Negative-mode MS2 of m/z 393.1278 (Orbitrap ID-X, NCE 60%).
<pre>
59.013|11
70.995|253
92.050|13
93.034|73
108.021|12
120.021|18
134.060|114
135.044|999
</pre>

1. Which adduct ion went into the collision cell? [M-H]-
2. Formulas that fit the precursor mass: C22H22N2O3S (-0.1 ppm), C14H18N8O6 (+0.4 ppm), C17H25F2O6P (-1.5 ppm), C14H21ClF2N6O3 (+4.8 ppm); 76 CHNOPSFCl formulas within 5 ppm
3. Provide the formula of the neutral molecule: C22H22N2O3S
4. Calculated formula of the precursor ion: C22H21N2O3S-
5. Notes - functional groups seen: amide; ketone; benzene ring; thiazole
6. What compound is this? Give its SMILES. CC(=O)c1ccc(OCC(=O)NCc2sc(-c3ccccc3C)nc2C)cc1
